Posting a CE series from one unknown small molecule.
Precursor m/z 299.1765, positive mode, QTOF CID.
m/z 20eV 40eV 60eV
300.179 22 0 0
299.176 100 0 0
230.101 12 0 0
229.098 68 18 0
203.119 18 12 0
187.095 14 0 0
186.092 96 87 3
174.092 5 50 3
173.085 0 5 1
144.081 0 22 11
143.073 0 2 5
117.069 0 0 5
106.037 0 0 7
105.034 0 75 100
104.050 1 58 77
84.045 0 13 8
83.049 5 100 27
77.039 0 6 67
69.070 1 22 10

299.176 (C18H23N2O2+) dominates at low energy and 105.034 (C7H5O+) at high energy.
Question: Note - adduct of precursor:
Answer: [M+H]+
Question: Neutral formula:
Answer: C18H22N2O2
Question: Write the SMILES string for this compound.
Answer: C(C)(C(=O)NCCc1nc(-c2ccccc2)oc1C)C1CC1
